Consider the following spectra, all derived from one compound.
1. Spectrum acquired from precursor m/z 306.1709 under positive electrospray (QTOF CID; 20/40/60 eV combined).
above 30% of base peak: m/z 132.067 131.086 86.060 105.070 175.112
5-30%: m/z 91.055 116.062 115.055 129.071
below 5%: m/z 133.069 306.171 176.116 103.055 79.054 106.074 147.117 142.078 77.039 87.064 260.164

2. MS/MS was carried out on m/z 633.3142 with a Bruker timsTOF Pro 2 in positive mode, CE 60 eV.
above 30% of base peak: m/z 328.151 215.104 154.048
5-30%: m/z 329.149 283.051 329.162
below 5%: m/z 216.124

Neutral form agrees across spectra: 305.1636 from 306.1709 as [M+H]+, 305.1625 from 633.3142 as [2M+Na]+.
1. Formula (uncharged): C17H23NO4
2. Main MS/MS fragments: from the [M+H]+ precursor, 175.112 C12H15O+; 132.067 C5H10NO3+; 131.086 C10H11+; 105.070 C8H9+; 86.060 C4H8NO+
3. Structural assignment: Cc1ccc(CCCCC(=O)N2CCOCC2C(=O)O)cc1
